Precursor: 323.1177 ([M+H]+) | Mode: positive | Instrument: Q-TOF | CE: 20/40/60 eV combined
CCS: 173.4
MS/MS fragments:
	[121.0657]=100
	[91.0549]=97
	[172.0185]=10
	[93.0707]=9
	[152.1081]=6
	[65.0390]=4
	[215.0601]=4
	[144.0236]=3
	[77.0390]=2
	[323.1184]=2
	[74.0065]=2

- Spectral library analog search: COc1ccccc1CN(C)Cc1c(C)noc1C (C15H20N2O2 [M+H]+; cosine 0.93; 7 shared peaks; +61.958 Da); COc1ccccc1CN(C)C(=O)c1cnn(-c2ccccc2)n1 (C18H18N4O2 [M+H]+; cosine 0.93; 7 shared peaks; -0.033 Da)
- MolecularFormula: C14H18N4O3S
- Which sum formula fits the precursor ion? C14H19N4O3S+
- Main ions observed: 152.1081 C9H14NO+, 121.0657 C8H9O+, 93.0707 C7H9+, 91.0549 C7H7+, 65.0390 C5H5+
- Interpret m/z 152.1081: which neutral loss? C5H5N3O2S
- What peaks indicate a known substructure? 91.0549 = benzyl/tropylium, 77.0390 = phenyl
- Predicted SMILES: COc1ccccc1CN(C)C(=O)CSc1n[nH]c(=O)n1C
- What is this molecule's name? N-[(2-methoxyphenyl)methyl]-N-methyl-2-[(4-methyl-5-oxo-4,5-dihydro-1H-1,2,4-triazol-3-yl)sulfanyl]acetamide
